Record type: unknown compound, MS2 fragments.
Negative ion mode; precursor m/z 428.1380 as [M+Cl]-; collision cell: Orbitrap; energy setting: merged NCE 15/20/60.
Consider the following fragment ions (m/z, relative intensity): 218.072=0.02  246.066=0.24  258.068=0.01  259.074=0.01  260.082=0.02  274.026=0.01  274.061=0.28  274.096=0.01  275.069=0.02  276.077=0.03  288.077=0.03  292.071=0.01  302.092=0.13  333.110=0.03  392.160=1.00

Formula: C22H23N3O4
Class: Diazanaphthalenes / Benzodiazines
Smiles: c1(OCCOC)cc2c(Nc3cccc(C#C)c3)ncnc2cc1OCCOC
Name: Erlotinib
